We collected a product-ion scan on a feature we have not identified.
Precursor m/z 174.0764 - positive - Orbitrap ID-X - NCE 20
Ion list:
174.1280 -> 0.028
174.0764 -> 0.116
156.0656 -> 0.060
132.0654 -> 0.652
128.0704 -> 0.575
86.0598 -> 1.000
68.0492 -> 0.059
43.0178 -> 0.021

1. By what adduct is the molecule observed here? [M+H]+
2. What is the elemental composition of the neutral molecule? C7H11NO4
3. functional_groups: carboxylic acid, amide, alcohol, pyrrolidine
4. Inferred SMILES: CC(=O)N1CC(O)CC1C(=O)O
